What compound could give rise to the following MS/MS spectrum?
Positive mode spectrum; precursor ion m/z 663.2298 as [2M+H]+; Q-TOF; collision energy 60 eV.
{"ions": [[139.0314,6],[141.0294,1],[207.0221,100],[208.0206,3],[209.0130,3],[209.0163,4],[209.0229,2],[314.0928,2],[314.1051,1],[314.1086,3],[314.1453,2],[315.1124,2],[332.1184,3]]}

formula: C15H17N5O2S
smiles: CCCc1cc(NC(=O)c2cnc3sc(C)c(C)n3c2=O)n[nH]1
